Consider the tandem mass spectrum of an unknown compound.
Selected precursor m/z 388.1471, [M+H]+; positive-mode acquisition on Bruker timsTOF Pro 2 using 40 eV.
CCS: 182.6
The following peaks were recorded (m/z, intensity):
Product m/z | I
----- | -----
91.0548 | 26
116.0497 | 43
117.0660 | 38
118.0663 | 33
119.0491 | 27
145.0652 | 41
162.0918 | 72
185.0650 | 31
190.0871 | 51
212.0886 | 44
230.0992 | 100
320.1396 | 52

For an [M+H]+ ion, the uncharged species has mass 388.1471 - 1.0073 = 387.1398 Da.
Of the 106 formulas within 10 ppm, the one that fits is C20H19F2N3O3 (+1.0 ppm, RDBE 12).
Explaining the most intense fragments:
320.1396 C19H18N3O2+, loss of CH2F2O
230.0992 C11H14F2NO2+, loss of C9H6N2O
212.0886 C11H12F2NO+, loss of C9H8N2O2
185.0650 C9H9F2NO+, loss of C11H11N2O2
162.0918 C10H12NO+, loss of C10H8F2N2O2
145.0652 C10H9O+, loss of C10H11F2N3O2
119.0491 C8H7O+, loss of C12H13F2N3O2
117.0660 C4H9N2O2+, loss of C16H11F2NO
116.0497 C8H6N+, loss of C12H14F2N2O3
Fragment-to-structure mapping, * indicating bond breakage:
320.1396 *c1cccc(C2CN(C(=O)NCc3cccc(C#N)c3)CCO2)c1
230.0992 *N1CCOC(c2cccc(OC(F)F)c2)C1
162.0918 *c1cccc(C2CN(*)CCO2)c1
116.0497 *Cc1cccc(C#N)c1
We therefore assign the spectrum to N#Cc1cccc(CNC(=O)N2CCOC(c3cccc(OC(F)F)c3)C2)c1, a compound of formula C20H19F2N3O3.
